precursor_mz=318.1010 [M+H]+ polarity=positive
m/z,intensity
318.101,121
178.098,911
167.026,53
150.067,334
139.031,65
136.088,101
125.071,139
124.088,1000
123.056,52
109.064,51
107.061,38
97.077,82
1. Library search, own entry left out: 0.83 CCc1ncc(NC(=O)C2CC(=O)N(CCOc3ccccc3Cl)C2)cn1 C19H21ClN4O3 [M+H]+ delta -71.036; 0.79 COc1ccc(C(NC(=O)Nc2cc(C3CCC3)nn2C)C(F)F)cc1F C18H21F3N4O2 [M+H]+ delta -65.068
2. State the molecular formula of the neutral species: C16H16ClN3O2
3. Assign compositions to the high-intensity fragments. 178.098 C9H12N3O+; 150.067 C7H8N3O+; 124.088 C6H10N3+
4. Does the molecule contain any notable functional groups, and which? amide, benzene ring, pyrimidine, aryl chloride
5. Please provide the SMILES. CCc1ncc(NC(=O)C2COc3ccc(Cl)cc3C2)cn1
6. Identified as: 6-chloro-N-(2-ethylpyrimidin-5-yl)-3,4-dihydro-2H-1-benzopyran-3-carboxamide
7. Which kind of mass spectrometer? Bruker timsTOF Pro 2
8. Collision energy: 40 eV
9. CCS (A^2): 178.7
